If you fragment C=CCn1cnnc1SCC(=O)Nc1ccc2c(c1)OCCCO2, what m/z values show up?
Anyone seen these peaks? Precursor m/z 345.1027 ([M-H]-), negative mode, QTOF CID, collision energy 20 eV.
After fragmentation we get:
98.9896=9 140.0291=100 [C5H6N3S-] 180.0231=16 [C7H6N3OS-] 231.0883=20 236.0388=20 [C11H10NO3S-] 271.1211=27 345.1036=42 [C16H17N4O3S-]
CCS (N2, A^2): 183.0
